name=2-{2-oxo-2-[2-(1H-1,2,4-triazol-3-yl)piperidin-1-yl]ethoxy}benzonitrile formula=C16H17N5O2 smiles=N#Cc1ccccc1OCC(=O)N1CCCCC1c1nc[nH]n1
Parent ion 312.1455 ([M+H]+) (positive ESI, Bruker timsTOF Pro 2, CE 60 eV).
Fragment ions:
mz,intensity
77.040,281
84.081,469
96.080,295
102.034,999
104.050,336
120.054,243
130.040,155
132.044,412
CCS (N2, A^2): 167.8
